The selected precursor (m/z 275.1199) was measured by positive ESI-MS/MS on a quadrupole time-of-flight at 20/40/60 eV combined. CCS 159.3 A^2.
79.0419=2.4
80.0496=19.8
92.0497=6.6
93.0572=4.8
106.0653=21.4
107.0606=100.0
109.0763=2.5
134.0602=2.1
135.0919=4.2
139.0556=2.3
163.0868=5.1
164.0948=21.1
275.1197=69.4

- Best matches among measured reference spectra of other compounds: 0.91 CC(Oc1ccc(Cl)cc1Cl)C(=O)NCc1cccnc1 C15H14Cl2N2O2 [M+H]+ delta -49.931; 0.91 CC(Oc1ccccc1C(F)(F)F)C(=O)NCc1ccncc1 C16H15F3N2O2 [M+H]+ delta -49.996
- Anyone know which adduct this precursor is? [M+H]+
- What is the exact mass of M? 274.1118
- Composition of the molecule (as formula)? C15H15FN2O2
- Annotated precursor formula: C15H16FN2O2+
- Structure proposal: CC(Oc1cccc(F)c1)C(=O)NCc1cccnc1
